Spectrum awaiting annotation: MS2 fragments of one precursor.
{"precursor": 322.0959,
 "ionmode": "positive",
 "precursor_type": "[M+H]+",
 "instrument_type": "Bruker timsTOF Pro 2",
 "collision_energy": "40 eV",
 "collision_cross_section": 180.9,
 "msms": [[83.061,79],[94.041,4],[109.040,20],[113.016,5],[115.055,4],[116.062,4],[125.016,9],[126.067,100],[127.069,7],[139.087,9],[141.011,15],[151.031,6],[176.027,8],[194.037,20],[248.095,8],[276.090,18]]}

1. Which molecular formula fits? C15H16ClN3O3
2. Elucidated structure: CCC(NC(=O)c1ccnn1C)(C(=O)O)c1ccc(Cl)cc1
